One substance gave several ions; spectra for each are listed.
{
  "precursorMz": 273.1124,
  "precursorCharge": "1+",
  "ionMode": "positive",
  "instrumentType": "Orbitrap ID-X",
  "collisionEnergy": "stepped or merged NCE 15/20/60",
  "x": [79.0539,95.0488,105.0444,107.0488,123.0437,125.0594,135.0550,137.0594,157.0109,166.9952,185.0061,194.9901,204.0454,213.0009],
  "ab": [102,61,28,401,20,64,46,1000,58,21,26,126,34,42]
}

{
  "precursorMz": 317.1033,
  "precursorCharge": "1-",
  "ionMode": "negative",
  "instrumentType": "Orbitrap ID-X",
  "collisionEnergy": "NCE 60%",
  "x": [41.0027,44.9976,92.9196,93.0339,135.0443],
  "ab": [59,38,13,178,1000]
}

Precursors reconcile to 272.1051 from 273.1124 as [M+H]+; 272.1051 from 317.1033 as [M+HCOO]-.
{"formula": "C16H16O4", "fragments": "from the [M+HCOO]- precursor, 41.0027 C2HO-", "np_class": "Shikimates and Phenylpropanoids / Flavonoids / Chalcones", "smiles": "COc1cc(O)ccc1CCC(=O)c1ccc(O)cc1", "name": "Loureirin C"}
